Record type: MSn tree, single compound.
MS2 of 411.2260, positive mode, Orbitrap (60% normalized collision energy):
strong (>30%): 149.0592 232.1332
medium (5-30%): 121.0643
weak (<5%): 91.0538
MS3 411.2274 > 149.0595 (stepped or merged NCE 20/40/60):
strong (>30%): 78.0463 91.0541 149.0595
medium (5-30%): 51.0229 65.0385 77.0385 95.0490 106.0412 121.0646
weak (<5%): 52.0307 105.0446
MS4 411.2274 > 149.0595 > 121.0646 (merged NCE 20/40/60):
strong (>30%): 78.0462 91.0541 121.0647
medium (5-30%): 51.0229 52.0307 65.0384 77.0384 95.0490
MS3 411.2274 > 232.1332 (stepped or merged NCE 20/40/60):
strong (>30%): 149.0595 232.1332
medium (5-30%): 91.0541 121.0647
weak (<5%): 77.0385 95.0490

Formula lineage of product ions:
C24H31N2O4+ -(C15H22N2O2)-> C9H9O2+ -(CO)-> C8H9O+
C24H31N2O4+ -(C10H13NO2)-> C14H18NO2+
Identify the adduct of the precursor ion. [M+H]+
Identify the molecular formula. C24H30N2O4
In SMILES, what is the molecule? COc1ccc(C(=O)N2CCCC2COc2ccc(C(=O)NC(C)C)cc2)c(C)c1
Which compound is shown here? 4-{[1-(4-METHOXY-2-METHYLBENZOYL)PYRROLIDIN-2-YL]METHOXY}-N-(PROPAN-2-YL)BENZAMIDE
